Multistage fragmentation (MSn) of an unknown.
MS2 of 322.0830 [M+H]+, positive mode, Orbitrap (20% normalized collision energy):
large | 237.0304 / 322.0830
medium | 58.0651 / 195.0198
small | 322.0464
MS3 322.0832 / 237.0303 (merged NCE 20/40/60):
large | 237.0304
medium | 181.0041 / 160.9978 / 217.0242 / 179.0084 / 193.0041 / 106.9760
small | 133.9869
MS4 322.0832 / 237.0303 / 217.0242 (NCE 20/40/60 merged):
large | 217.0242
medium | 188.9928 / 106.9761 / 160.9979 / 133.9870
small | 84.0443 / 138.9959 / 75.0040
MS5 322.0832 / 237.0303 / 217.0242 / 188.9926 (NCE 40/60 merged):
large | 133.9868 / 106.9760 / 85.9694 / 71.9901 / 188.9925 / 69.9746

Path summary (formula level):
C12H15F3N3O2S+, minus C4H7NO gives C8H8F3N2OS+, minus FH gives C8H7F2N2OS+, minus C2H4 gives C6H3F2N2OS+
Question: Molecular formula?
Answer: C12H14F3N3O2S
Question: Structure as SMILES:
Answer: O=C(NC1CC1)C1CN(c2nc(C(F)(F)F)cs2)CCO1
